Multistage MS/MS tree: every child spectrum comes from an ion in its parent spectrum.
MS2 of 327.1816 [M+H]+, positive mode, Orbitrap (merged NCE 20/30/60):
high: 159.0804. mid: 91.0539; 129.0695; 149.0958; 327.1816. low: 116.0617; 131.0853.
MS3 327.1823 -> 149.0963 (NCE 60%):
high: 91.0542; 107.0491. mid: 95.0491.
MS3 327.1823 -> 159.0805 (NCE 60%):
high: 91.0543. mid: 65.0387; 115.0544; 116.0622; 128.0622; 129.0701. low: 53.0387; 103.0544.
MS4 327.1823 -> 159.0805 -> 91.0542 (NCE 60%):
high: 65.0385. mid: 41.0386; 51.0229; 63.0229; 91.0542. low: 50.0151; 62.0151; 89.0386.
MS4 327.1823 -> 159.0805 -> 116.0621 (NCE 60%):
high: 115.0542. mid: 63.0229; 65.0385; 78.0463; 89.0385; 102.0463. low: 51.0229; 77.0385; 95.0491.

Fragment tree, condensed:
C18H23N4O2+ -(C7H12N4O)-> C11H11O+ -(C4H4O)-> C7H7+
C18H23N4O2+ -(C7H12N4O)-> C11H11O+ -(C2H3O)-> C9H8+
Q: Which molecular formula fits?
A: C18H22N4O2
Q: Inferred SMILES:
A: O=C(c1ccc2c(c1)CCCC2)N1CCCCC1c1nc(=O)[nH][nH]1
